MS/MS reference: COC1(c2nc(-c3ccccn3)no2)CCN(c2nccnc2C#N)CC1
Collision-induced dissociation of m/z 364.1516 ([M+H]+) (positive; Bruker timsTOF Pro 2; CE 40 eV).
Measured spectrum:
pic 78.035 / 6
pic 133.052 / 55
pic 145.077 / 2
pic 157.052 / 2
pic 158.072 / 5
pic 169.065 / 2
pic 172.088 / 15
pic 183.068 / 4
pic 184.076 / 11
pic 185.083 / 100
pic 200.083 / 12
pic 217.109 / 2
